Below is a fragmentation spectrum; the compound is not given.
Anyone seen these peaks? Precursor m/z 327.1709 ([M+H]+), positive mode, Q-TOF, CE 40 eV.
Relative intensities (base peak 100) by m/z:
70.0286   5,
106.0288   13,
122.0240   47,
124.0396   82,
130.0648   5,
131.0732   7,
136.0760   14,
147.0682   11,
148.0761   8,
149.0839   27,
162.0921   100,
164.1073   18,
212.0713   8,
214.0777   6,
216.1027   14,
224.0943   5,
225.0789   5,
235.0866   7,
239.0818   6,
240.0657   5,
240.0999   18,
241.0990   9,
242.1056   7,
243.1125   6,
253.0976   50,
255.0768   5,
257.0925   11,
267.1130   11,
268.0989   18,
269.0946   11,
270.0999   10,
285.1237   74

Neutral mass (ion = [M+H]+): 327.1709 - 1.0073 = 326.1636 Da.
At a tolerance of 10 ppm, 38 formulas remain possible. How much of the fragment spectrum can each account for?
C19H22N2O3 +1.8 ppm, 93%
C14H23ClN6O +4.4 ppm, 90%
C13H23N6O2P +4.9 ppm, 91%
Formula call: C19H22N2O3 | +1.8 ppm | RDBE 10
Observed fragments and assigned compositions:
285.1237 C16H17N2O3+, loss of propene (C3H6)
268.0989 C16H14NO3+, loss of C3H9N
253.0976 C15H13N2O2+, loss of C4H10O
162.0921 C10H12NO+, loss of C9H11NO2
149.0839 C9H11NO+, loss of C10H12NO2
124.0396 C6H6NO2+, loss of C13H17NO
122.0240 C6H4NO2+, loss of C13H19NO
Cleavage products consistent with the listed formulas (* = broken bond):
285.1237 *Oc1ccc(C(=O)N2CCCc3cc(OC)ccc32)cn1
162.0921 *N1CCCc2cc(OC)ccc21
149.0839 *Oc1ccc2c(c1)CCCN2*
124.0396 *Oc1ccc(C(*)=O)cn1
Compound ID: 6-methoxy-1-[6-(propan-2-yloxy)pyridine-3-carbonyl]-1,2,3,4-tetrahydroquinoline; molecular formula C19H22N2O3; SMILES C(=O)(c1ccc(OC(C)C)nc1)N1CCCc2cc(OC)ccc21
